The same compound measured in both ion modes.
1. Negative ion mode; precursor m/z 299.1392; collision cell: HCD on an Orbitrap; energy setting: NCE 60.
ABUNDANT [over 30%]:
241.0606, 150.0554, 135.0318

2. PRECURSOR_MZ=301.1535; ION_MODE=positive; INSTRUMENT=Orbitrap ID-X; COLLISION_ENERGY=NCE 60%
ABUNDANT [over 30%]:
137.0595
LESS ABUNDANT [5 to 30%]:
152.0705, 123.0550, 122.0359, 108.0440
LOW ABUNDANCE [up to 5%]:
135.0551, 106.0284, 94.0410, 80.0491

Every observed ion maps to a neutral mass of 300.1465 from 299.1392 as [M-H]-, 300.1462 from 301.1535 as [M+H]+.
FORMULA: C17H20N2O3
FRAGMENTS: from the [M+H]+ precursor, 152.0705 C8H10NO2+, 137.0595 C8H9O2+, 123.0550 C6H7N2O+, 122.0359 C7H6O2+, 108.0440 C6H6NO+
SMILES: CCCOc1ccc(CNC(=O)c2cccnc2)cc1OC
NAME: N-(3-methoxy-4-propoxybenzyl)nicotinamide
